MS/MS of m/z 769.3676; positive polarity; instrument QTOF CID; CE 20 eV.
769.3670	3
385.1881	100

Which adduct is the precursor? [2M+H]+. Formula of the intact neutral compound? C20H24N4O4. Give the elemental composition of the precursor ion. C40H49N8O8+.
